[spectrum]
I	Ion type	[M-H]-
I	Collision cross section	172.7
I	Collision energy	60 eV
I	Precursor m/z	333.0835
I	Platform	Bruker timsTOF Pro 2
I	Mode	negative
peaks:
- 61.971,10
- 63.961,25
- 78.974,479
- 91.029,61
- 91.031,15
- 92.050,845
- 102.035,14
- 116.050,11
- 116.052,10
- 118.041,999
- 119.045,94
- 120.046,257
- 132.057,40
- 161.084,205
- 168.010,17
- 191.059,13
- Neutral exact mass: 334.0900
- Which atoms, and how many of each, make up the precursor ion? C15H14FN4O2S-
- Which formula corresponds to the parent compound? C15H15FN4O2S
- Total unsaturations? 10
- Notes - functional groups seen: aniline nitrogen, nitrile, sulfonamide, benzene ring, pyridine, aryl fluoride
- Putative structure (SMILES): C(c1ccccc1F)S(=O)(=O)NCCNc1ncccc1C#N
